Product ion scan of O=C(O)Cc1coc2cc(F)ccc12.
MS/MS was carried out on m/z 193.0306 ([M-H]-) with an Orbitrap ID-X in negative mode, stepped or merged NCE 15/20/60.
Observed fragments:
- tall [above 30% of base peak]: 149.0403 [C9H6FO-]
- medium [5-30%]: 193.0302 [C10H6FO3-], 125.0404, 101.0391 [C8H5-]
- short [below 5%]: 129.0339 [C9H5O-], 151.0196
